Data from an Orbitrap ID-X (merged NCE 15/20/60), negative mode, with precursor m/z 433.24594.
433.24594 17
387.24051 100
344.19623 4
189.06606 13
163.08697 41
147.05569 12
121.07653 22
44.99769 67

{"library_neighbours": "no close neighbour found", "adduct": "[M+HCOO]-", "neutral_mass": "388.2474", "formula": "C21H32N4O3", "precursor_ion": "C22H33N4O5-", "rdbe": "8", "name": "N-(3-{[({[1-(morpholin-4-yl)cyclohexyl]methyl}carbamoyl)amino]methyl}phenyl)acetamide", "smiles": "N(C(C)=O)c1cccc(CNC(=O)NCC2(N3CCOCC3)CCCCC2)c1"}
